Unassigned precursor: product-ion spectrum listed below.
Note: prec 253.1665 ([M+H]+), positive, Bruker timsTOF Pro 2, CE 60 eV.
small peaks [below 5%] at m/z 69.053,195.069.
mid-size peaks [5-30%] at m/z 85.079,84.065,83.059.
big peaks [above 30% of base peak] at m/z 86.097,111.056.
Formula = C12H20N4O2
Groups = amide; tertiary amine
Smiles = CC(C)N(C)CC(=O)NCc1nc(C2CC2)no1
